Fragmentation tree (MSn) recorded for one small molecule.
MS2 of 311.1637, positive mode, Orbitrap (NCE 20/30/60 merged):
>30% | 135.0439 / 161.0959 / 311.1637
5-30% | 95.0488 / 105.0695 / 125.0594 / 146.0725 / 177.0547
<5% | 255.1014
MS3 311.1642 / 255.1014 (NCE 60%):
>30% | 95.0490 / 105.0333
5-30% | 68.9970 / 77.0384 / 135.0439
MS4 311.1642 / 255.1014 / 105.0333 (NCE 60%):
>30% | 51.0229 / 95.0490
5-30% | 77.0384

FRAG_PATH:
C20H23O3+, minus C4H8 gives C16H15O3+, minus C9H10O2 gives C7H5O+
{"adduct": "[M+H]+", "formula": "C20H22O3", "smiles": "COc1ccc(C(=O)CC(=O)c2ccc(C(C)(C)C)cc2)cc1", "name": "Avobenzone"}
